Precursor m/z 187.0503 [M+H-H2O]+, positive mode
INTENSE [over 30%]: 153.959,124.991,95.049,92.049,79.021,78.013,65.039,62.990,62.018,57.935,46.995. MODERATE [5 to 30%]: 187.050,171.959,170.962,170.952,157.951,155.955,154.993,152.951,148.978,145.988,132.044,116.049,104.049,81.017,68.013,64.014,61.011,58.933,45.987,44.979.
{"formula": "C10H8N2O3", "smiles": "O=C(O)c1cc(=O)n(-c2ccccc2)[nH]1", "instrument": "Orbitrap ID-X", "collision_energy": "stepped or merged NCE 20/30/60"}
